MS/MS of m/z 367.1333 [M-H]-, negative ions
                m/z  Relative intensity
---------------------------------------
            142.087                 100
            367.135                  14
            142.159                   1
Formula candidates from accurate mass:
C17H24N2O5S (0.0 ppm), C11H23F3N2O8 (-0.2 ppm), C16H27F2O3PS (+5.2 ppm), C9H24F3N6O2PS (+9.4 ppm), C12H21F5N2O5 (+9.5 ppm); 99 CHNOPSFCl formulas within 10 ppm
Deduce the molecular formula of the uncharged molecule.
C17H24N2O5S
Elemental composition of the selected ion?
C17H23N2O5S-
2D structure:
c1cccc(C(CS(C)(=O)=O)NC(=O)N2CCCC(CC(=O)O)C2)c1
MS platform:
Bruker timsTOF Pro 2
Which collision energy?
20/40/60 eV combined
CCS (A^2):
184.9
